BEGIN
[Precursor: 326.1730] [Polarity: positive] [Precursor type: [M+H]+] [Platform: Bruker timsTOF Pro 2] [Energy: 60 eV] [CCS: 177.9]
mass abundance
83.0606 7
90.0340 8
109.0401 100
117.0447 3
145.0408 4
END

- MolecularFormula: C16H19N7O
- Elucidated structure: CCn1nc(C)cc1C(=O)Nc1cccc(-c2nnnn2CC)c1
